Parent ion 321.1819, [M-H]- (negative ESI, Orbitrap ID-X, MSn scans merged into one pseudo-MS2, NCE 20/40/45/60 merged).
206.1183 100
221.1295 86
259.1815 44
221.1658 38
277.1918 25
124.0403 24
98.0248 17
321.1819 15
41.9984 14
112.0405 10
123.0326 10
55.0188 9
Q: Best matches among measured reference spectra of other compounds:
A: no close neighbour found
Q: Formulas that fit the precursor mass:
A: C17H26N2O4 (-0.3 ppm), C15H28F2N2OS (+0.4 ppm), C17H32ClFS (-1.7 ppm), C11H27N6O3P (+3.0 ppm); 11 CHNOPSFCl formulas within 5 ppm
Q: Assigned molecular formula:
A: C17H26N2O4
Q: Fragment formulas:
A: 259.1815 C16H23N2O-; 221.1295 C12H17N2O2-; 206.1183 C12H16NO2-
Q: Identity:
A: Perindoprilat Lactam A
Q: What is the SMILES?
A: CCCC(C(=O)O)N1C(=O)C2CC3CCCCC3N2C(=O)C1C
